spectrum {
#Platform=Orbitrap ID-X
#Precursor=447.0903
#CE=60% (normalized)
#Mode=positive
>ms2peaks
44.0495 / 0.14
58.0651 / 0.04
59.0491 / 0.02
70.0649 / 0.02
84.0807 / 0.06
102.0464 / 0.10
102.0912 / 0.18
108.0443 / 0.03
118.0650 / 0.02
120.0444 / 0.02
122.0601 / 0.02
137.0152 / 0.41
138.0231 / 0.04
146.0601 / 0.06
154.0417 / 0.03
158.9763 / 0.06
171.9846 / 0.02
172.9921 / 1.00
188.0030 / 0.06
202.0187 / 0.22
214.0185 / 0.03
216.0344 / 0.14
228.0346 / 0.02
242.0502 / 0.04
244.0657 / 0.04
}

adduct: [M+H]+
formula: C19H24Cl2N2O4S
smiles: CN(CCc1ccc(Cl)c(Cl)c1)CC(O)COc1ccc(NS(C)(=O)=O)cc1
name: N-(4-{3-[2-(3,4-Dichlorophenyl)ethyl](methyl)amino]-2-hydroxypropoxy}phenyl)methanesulfonamide
